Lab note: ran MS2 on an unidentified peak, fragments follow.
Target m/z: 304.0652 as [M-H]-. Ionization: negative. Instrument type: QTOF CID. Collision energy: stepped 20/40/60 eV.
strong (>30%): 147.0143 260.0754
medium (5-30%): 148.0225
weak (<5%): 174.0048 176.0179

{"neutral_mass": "305.0722", "formula": "C15H15NO4S", "groups": "carboxylic acid, amide, benzene ring, thiophene", "smiles": "O=C(COCC1CC1)Nc1ccc2sc(C(=O)O)cc2c1"}
